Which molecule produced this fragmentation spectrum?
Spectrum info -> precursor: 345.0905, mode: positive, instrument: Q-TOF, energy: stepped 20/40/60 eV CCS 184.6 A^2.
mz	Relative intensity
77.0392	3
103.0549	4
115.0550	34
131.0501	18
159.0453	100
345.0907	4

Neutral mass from [M+H]+: 345.0905 - 1.0073 = 344.0832 Da.
Of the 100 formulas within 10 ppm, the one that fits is C17H16N2O4S (+0.4 ppm, RDBE 11).
So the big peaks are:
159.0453 C10H7O2+, loss of C7H10N2O2S
131.0501 C9H7O+, loss of C8H10N2O3S
115.0550 C9H7+, loss of C8H10N2O4S
103.0549 C8H7+, loss of C9H10N2O4S
Substructure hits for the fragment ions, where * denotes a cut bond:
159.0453 *C(=O)C1=Cc2ccccc2OC1
131.0501 *C1=Cc2ccccc2OC1
In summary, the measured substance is CCOC(=O)c1csc(CNC(=O)C2=Cc3ccccc3OC2)n1, of composition C17H16N2O4S.
